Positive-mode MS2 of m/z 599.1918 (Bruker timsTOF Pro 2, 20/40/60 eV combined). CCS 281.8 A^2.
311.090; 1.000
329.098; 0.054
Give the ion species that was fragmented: [2M+Na]+
So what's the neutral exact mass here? 288.1011
Which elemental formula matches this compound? C17H12N4O
Q: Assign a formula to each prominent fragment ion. 311.090 C17H12N4NaO+
